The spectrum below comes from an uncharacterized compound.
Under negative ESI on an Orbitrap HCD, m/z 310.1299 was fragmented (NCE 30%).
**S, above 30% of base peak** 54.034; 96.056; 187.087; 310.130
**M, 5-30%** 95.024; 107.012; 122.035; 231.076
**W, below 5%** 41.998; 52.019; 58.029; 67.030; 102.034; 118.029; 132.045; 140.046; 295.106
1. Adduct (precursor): [M-H]-
2. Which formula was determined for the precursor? C16H16N5O2-
3. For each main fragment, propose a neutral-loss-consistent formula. 187.087 C11H11N2O-, 107.012 C4HN3O-, 96.056 C4H6N3-
4. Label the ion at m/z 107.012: C4HN3O-
5. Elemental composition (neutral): C16H17N5O2
6. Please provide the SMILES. COc1ccc(-c2cc(C(=O)Nc3cnn(C)c3)n(C)n2)cc1
